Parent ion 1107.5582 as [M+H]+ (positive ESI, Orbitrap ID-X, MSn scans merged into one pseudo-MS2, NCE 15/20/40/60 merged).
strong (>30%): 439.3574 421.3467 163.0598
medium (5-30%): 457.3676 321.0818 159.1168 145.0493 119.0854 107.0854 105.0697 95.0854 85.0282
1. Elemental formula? C53H86O24
2. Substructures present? carboxylic acid, alcohol, glycoside
3. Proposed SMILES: CC1(C)CC2C3=CCC4C5(C)CCC(OC6OC(C(=O)O)C(O)C(O)C6OC6OC(CO)C(O)C(O)C6O)C(C)(CO)C5CCC4(C)C3(C)CCC2(C)C(OC2OCC(O)C(OC3OC(CO)C(O)C(O)C3O)C2O)C1O
